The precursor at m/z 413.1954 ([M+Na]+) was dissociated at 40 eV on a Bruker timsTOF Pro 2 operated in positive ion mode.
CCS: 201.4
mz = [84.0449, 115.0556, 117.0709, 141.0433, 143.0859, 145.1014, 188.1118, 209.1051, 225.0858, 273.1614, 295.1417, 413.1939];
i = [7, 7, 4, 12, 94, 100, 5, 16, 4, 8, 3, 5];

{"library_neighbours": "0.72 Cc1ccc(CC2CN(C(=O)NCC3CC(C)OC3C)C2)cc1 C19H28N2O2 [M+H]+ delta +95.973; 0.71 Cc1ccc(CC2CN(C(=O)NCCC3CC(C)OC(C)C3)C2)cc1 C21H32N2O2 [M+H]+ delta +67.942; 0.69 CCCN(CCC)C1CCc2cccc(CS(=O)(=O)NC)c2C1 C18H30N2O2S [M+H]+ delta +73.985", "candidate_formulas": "C23H26N4O2 (+1.5 ppm), C19H31FO7 (+2.0 ppm), C13H27FN10OS (-3.1 ppm), C21H25F3N4 (+7.8 ppm), C11H32ClN8O3P (+9.8 ppm); 76 CHNOPSFCl formulas within 10 ppm", "formula": "C23H26N4O2", "fragments": "209.1051 C12H14N2Na+; 145.1014 C11H13+; 143.0859 C11H11+", "smiles": "Cc1ccc(CC2CN(C(=O)NCC(C)c3nc(-c4ccccc4)no3)C2)cc1"}
